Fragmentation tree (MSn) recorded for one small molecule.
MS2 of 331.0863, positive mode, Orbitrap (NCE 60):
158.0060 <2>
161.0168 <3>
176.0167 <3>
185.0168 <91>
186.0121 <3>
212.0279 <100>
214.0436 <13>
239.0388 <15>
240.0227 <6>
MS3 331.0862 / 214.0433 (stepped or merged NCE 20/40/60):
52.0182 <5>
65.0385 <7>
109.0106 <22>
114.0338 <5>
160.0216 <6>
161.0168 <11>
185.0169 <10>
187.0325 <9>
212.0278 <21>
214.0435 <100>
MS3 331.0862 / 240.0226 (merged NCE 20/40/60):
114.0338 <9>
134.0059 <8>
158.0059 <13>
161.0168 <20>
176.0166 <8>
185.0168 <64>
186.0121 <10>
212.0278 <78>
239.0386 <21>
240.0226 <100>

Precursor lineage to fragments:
C15H15N4O3S+, minus C4H7NO3 gives C11H8N3S+
C15H15N4O3S+, minus C3H9NO2 gives C12H6N3OS+
Adduct	[M+H]+
Formula	C15H14N4O3S
Smiles	N(C(=O)c1nccnc1-c1nc2ccccc2s1)C(CO)CO
